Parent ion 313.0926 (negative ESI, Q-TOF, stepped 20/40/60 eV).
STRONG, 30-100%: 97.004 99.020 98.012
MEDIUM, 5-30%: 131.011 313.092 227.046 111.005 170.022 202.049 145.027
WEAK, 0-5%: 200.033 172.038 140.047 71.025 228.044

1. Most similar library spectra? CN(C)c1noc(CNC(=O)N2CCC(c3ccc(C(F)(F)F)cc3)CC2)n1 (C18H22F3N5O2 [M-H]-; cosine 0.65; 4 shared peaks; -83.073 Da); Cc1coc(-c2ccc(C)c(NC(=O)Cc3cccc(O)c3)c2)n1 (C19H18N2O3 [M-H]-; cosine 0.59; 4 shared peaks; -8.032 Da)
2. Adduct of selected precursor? [M-H]-
3. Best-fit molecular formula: C13H13F3N4O2
4. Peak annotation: 202.049 C9H7F3NO-; 170.022 C8H3F3N-; 145.027 C7H4F3-; 131.011 C6H2F3-; 111.005 C6HF2-
5. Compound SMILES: Cc1noc(CNC(=O)N(C)Cc2cc(F)c(F)c(F)c2)n1
